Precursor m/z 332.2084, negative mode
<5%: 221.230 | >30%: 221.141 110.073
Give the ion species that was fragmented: [M-H]-
Assigned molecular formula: C17H27N5O2
Identified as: N1-cyclopentyl-N3-(3-ethyl-1H-pyrazol-5-yl)piperidine-1,3-dicarboxamide
Propose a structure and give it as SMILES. O=C(NC1CCCC1)N1CCCC(C(=O)Nc2cc(CC)n[nH]2)C1
Instrument: Bruker timsTOF Pro 2
Collision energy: stepped 20/40/60 eV
CCS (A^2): 181.7
